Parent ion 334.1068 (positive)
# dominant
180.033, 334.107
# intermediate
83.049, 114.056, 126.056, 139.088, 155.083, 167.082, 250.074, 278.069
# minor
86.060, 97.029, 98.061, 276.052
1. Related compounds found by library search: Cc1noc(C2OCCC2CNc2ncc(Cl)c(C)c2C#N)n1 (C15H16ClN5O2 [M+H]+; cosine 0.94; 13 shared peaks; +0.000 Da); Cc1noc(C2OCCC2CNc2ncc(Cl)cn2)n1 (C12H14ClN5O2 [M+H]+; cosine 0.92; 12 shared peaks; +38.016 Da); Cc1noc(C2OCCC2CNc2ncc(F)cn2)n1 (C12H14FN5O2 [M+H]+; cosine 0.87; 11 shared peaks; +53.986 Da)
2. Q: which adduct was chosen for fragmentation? [M+H]+
3. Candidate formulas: C15H16ClN5O2 (+0.8 ppm), C12H25ClFNO2S2 (-1.2 ppm), C14H16N5O3P (+1.3 ppm), C14H17F2NO6 (-8.6 ppm); 73 CHNOPSFCl formulas within 10 ppm
4. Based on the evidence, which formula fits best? C15H16ClN5O2
5. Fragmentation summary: 180.033 C8H7ClN3+; 155.083 C7H11N2O2+; 126.056 C6H8NO2+
6. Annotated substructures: nitrile, pyridine, aryl chloride
7. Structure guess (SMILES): n1c(C)c(C#N)cc(Cl)c1NCC1CCOC1c1nc(C)no1
8. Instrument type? Bruker timsTOF Pro 2
9. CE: 20 eV
10. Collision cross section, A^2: 172.0
